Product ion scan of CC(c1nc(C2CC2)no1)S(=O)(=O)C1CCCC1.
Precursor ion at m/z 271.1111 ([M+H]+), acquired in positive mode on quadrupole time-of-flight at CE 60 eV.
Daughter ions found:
STRONG	68.050, 69.070, 81.045, 83.061, 138.079
MEDIUM	67.043, 67.055, 78.034, 80.049, 82.053, 82.065, 92.049, 94.066, 95.061, 109.077, 137.071
